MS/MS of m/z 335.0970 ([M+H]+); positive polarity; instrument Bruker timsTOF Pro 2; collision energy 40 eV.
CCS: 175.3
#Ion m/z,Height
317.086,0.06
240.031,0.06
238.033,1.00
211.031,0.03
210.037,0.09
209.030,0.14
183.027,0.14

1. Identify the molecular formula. C18H14N4OS
2. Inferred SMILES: Cn1ccc(NC(=O)c2ccccc2Sc2ccccc2C#N)n1
